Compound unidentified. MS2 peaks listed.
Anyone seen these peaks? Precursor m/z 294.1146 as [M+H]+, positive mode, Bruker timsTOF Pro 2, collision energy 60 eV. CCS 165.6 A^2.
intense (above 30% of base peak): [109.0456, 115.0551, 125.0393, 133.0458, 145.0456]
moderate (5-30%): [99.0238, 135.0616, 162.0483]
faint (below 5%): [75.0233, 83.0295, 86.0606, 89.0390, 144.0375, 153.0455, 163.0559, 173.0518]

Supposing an [M+H]+ ion, M works out to 294.1146 - 1.0073 = 293.1073 Da.
Elemental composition C15H16FNO4 (+3.4 ppm, RDBE 8), picked from 28 formulas within 10 ppm.
Annotated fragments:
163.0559 C10H8FO+, loss of C5H9NO3
162.0483 C10H7FO+, loss of C5H10NO3
145.0456 C10H6F+, loss of C5H11NO4
135.0616 C9H8F+, loss of C6H9NO4
133.0458 C9H6F+, loss of C6H11NO4
109.0456 C7H6F+, loss of C8H11NO4; fluorobenzyl
86.0606 C4H8NO+, loss of C11H9FO3
Substructure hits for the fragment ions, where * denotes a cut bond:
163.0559 *C(=O)C1CC1c1ccc(F)cc1
162.0483 *C(=O)C1CC1c1ccc(F)cc1
135.0616 *C1CC1c1ccc(F)cc1
133.0458 *C1CC1c1ccc(F)cc1
Everything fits O=C(O)C1CN(C(=O)C2CC2c2ccc(F)cc2)CCO1, a C15H16FNO4 molecule.
